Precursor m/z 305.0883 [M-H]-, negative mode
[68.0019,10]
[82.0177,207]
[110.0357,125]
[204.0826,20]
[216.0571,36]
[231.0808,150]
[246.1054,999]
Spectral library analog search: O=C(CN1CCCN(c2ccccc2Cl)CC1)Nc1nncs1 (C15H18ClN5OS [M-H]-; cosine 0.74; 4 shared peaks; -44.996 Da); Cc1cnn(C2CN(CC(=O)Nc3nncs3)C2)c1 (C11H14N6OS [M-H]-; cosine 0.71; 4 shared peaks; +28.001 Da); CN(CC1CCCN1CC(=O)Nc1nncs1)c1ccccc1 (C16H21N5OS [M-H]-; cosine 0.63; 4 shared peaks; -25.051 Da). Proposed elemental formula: C14H15FN4OS. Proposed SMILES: CC1c2ccc(F)cc2CCN1CC(=O)Nc1nncs1. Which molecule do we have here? 2-(6-fluoro-1-methyl-1,2,3,4-tetrahydroisoquinolin-2-yl)-N-(1,3,4-thiadiazol-2-yl)acetamide. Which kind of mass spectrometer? Bruker timsTOF Pro 2. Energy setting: 40 eV. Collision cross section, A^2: 171.6.
